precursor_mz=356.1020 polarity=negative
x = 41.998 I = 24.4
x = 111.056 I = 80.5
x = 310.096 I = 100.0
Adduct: [M+HCOO]-. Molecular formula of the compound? C14H18ClN3O3. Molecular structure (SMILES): CCOC(=O)N1CCN(C(=O)Nc2cccc(Cl)c2)CC1. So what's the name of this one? ethyl 4-[(3-chlorophenyl)carbamoyl]piperazine-1-carboxylate. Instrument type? Orbitrap ID-X. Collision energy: 30% (normalized).
